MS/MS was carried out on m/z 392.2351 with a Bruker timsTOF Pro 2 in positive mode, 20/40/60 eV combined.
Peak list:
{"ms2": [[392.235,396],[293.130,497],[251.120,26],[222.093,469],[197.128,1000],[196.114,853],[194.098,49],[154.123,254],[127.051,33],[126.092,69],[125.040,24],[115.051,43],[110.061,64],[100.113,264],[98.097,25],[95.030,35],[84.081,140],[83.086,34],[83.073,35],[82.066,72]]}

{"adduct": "[M+H]+", "formula": "C21H30FN3O3", "fragments": "293.130 C15H18FN2O3+; 222.093 C12H13FNO2+; 197.128 C10H17N2O2+; 196.114 C11H15FNO+; 100.113 C6H14N+", "groups": "amide, urea, benzene ring, piperidine, pyrrolidine, aryl fluoride", "smiles": "CC1CCCCN1C(=O)CCNC(=O)N1CCCC1COc1ccc(F)cc1"}
